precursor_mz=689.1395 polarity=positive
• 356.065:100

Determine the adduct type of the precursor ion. [2M+Na]+
Mass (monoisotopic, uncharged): 333.0750
Top-ranked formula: C18H11N3O4
Annotate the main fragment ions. 356.065 C18H11N3NaO4+
Instrument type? Bruker timsTOF Pro 2
CE: 20 eV
Collision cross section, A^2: 269.7
